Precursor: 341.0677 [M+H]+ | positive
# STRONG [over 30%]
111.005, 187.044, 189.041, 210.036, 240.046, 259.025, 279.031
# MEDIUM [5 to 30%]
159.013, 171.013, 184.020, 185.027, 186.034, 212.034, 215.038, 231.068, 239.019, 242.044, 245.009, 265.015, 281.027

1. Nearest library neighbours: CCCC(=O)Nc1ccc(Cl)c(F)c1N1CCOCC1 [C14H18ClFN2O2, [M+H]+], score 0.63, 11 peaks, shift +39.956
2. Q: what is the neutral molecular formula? C13H13ClF4N2O2
3. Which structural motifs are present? amide, aniline nitrogen, benzene ring, morpholine, trifluoromethyl, aryl fluoride, aryl chloride
4. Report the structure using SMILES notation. O=C(CC(F)(F)F)Nc1ccc(Cl)c(F)c1N1CCOCC1
5. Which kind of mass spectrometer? Bruker timsTOF Pro 2
6. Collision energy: 40 eV
7. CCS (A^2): 163.4
